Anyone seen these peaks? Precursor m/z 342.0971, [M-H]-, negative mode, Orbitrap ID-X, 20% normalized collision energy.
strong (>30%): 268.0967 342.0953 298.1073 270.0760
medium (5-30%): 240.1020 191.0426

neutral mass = 343.1056
candidate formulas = C13H24Cl2FN3S (-2.4 ppm), C18H17NO6 (-3.5 ppm), C13H21Cl2F2N3O (+4.1 ppm); 39 CHNOPSFCl formulas within 5 ppm
formula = C18H17NO6
smiles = c1(C(=O)O)cc2c(cc1-c1cc(C(=O)OC)c3n1CCCC3)OCO2
